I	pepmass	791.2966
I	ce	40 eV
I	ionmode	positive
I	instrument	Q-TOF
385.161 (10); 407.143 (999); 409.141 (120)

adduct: [2M+Na]+
neutral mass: 384.1541
formula: C18H28N2O3S2
precursor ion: C36H56N4NaO6S4+
fragments: 407.143 C18H28N2NaO3S2+
